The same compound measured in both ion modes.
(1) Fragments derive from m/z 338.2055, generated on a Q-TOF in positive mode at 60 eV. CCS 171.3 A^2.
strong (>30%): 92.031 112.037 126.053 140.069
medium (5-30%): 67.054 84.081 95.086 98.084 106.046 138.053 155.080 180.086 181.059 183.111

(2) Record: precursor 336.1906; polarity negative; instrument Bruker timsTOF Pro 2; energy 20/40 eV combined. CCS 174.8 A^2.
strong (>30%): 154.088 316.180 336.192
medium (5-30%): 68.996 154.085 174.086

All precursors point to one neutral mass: 337.1982 from 338.2055 as [M+H]+, 337.1979 from 336.1906 as [M-H]-.
1. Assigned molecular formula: C15H26F3N3O2
2. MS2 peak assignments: from the [M+H]+ precursor, 140.069 C5H9F3N+, 126.053 C4H7F3N+, 112.037 C3H5F3N+, 95.086 C7H11+, 92.031 C3H4F2N+
3. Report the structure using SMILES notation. O=C(NC1CCCC1CCO)N1CCCN(CC(F)(F)F)CC1
4. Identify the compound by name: N-[2-(2-hydroxyethyl)cyclopentyl]-4-(2,2,2-trifluoroethyl)-1,4-diazepane-1-carboxamide
